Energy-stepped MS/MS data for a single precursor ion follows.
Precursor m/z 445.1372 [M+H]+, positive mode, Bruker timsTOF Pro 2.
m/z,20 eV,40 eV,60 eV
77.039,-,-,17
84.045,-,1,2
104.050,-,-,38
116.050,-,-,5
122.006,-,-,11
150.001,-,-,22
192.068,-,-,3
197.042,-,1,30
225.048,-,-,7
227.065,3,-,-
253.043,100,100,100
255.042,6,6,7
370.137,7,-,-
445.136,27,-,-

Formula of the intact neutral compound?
C21H24N4O3S2
Give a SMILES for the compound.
CS(=O)(=O)N1CCC(CNC(=O)c2cn(-c3ccccc3)nc2-c2cccs2)CC1
